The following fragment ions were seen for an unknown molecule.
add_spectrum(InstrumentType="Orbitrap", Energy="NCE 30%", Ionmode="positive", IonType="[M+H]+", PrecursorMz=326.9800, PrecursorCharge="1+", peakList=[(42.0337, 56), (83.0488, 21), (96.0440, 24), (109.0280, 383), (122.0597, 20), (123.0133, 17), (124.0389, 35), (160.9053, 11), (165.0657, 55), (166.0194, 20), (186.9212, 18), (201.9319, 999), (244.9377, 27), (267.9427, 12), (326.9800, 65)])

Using [M+H]+, the arithmetic 326.9800 - 1.0073 gives 325.9727 Da for M.
Elemental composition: C12H11BrN2O2S, +0.8 ppm, RDBE 8.
Observed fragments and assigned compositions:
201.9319 C6H5BrNS+, loss of C6H7NO2
165.0657 C8H9N2O2+, loss of C4H3BrS
124.0389 C6H6NO2+, loss of C6H6BrNS
109.0280 C6H5O2+, loss of C6H7BrN2S
42.0337 C2H4N+, loss of C10H8BrNO2S
Assign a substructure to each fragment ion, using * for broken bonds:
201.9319 *N=C(C)c1ccc(Br)s1
165.0657 *C(C)=NNC(=O)c1ccoc1C
124.0389 *NC(=O)c1ccoc1C
109.0280 *C(=O)c1ccoc1C
Final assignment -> N'-[1-(5-bromo-2-thienyl)ethylidene]-2-methyl-3-furohydrazide, C12H11BrN2O2S, CC(=NNC(=O)c1ccoc1C)c1ccc(Br)s1
